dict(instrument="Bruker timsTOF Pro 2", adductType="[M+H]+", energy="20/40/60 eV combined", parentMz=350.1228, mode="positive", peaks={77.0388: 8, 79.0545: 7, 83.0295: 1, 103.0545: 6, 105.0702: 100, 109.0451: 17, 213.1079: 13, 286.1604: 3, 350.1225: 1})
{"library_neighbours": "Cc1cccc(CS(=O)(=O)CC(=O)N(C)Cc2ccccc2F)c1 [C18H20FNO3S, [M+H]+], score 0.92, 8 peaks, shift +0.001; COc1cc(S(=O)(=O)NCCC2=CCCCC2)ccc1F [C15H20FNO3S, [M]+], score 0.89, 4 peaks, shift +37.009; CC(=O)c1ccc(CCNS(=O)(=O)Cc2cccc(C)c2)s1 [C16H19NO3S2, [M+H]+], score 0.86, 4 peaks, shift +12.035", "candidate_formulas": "C18H20FNO3S (+2.1 ppm), C13H16ClN9O (-3.2 ppm), C11H20F4N3O3P (-6.6 ppm), C11H25FNO6PS (+8.9 ppm), C8H24ClN7O2S2 (+9.7 ppm); 80 CHNOPSFCl formulas within 10 ppm", "formula": "C18H20FNO3S", "fragments": "109.0451 C7H6F+, 105.0702 C8H9+, 103.0545 C8H7+, 79.0545 C6H7+, 77.0388 C6H5+", "smiles": "Cc1ccccc1CS(=O)(=O)CC(=O)N(C)Cc1ccccc1F"}
